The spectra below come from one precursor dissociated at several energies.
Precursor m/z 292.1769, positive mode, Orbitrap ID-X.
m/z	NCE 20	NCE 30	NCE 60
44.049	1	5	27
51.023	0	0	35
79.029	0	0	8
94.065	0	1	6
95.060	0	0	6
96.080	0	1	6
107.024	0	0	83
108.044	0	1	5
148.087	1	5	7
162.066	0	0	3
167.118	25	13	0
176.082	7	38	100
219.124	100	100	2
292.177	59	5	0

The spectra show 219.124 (C11H15N4O+) as the strongest signal at low energy, with 176.082 (C9H10N3O+) taking its place at high energy.
{"adduct": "[M+H]+", "formula": "C14H21N5O2", "smiles": "CN(C)C(=O)CN1CCC(NC(=O)c2ccnnc2)CC1"}
